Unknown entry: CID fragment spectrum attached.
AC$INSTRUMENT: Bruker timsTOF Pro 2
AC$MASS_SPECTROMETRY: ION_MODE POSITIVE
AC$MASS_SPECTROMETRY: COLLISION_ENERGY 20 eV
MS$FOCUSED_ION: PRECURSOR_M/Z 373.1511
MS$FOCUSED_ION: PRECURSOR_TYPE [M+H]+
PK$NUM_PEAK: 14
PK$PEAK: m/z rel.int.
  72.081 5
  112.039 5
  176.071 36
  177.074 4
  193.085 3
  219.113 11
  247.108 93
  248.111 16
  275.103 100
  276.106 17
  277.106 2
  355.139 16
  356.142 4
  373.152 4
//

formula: C18H20N4O5
smiles: CCOc1cc(C#N)ccc1OCC(=O)N(C)CC(=O)Nc1cc(C)on1
